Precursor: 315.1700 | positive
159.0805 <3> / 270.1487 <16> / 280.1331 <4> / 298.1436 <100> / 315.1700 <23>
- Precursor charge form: [M+H]+
- Chemical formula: C18H22N2O3
- Major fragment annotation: 298.1436 C18H20NO3+, 280.1331 C18H18NO2+, 270.1487 C17H20NO2+
- Structure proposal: Cc1ccc2c(CN3CCC(C(N)=O)CC3)cc(=O)oc2c1C
- What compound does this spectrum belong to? 1-[(7,8-dimethyl-2-oxochromen-4-yl)methyl]piperidine-4-carboxamide
- Which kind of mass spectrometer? Orbitrap ID-X
- Which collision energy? 30% (normalized)
